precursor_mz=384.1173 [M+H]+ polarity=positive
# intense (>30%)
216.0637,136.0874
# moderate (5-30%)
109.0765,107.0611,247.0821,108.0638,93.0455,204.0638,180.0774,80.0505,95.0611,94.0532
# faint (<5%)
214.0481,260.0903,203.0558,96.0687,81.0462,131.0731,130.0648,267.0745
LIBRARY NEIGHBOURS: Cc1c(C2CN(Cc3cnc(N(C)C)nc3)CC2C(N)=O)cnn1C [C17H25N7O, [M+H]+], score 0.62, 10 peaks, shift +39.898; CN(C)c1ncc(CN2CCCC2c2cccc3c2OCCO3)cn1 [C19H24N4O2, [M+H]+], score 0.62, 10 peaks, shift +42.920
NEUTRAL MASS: 383.1093
CANDIDATE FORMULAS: C17H16F3N3O4 (+1.9 ppm), C10H24F2N3O6PS (+2.3 ppm), C10H21F4N5O2S2 (+7.2 ppm), C11H21F4N3O5S (-9.9 ppm); 135 CHNOPSFCl formulas within 10 ppm
FORMULA: C17H16F3N3O4
FRAGMENTS: 247.0821 C11H12F3NO2+; 216.0637 C10H9F3NO+; 136.0874 C7H10N3+
GROUPS: carboxylic acid, tertiary amine, benzene ring, morpholine, trifluoromethyl
NAME: 5-({2-[3-(trifluoromethoxy)phenyl]morpholin-4-yl}methyl)pyrazine-2-carboxylic acid
SMILES: c1(CN2CCOC(c3cccc(OC(F)(F)F)c3)C2)cnc(C(=O)O)cn1
INSTRUMENT: Bruker timsTOF Pro 2
COLLISION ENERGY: 40 eV
CCS: 194.1
